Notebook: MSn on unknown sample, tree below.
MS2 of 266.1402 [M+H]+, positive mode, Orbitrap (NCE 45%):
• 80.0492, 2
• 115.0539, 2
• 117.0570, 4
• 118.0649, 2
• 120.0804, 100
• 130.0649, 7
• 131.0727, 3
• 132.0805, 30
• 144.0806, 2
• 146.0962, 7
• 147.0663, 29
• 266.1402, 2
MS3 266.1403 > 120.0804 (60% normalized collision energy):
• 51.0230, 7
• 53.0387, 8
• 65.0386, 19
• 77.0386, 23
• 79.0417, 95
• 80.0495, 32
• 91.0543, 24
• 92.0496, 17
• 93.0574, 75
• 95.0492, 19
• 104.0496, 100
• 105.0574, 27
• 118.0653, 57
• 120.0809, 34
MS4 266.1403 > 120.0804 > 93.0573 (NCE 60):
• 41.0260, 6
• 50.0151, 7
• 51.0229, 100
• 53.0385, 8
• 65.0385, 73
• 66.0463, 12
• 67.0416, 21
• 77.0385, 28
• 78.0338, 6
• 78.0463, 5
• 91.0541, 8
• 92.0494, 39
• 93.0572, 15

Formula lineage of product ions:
C15H16N5+ -(C7H6N4)-> C8H10N+ -(C2H3)-> C6H7N+
- Molecular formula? C15H15N5
- Inferred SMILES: N#Cc1cncc(N2CCCC(c3ccncc3)C2)n1
- Known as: 6-[3-(pyridin-4-yl)piperidin-1-yl]pyrazine-2-carbonitrile
